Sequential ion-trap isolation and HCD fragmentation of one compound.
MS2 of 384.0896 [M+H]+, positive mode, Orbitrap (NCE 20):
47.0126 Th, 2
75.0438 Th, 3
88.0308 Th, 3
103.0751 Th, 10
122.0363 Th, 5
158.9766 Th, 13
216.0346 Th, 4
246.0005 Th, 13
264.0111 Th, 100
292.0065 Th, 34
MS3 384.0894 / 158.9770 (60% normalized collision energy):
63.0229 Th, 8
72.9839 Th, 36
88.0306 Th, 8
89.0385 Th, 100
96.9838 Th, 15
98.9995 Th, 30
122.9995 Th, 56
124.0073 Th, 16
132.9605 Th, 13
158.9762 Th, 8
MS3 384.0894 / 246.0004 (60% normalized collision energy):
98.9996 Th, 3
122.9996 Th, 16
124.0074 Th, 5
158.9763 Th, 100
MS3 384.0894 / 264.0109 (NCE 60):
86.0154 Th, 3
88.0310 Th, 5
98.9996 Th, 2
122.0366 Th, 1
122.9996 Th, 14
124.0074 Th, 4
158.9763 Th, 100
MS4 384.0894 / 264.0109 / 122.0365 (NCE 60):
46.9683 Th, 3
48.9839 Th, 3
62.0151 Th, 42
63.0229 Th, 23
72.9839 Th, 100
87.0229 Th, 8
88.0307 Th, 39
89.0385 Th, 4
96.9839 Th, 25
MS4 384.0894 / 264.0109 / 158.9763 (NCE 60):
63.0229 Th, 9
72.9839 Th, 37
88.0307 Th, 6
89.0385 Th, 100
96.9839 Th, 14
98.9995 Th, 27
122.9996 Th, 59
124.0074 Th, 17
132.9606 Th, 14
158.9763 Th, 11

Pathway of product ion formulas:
C15H25Cl2NO4P+, minus C8H20NO4P gives C7H5Cl2+
C15H25Cl2NO4P+, minus C5H14O4 gives C10H11Cl2NP+
C15H25Cl2NO4P+, minus C5H12O3 gives C10H13Cl2NOP+, minus C3H8NOP gives C7H5Cl2+
Q: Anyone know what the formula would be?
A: C15H24Cl2NO4P
Q: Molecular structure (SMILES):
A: CCOC(OCC)P(=O)(O)CCCNCc1ccc(Cl)c(Cl)c1
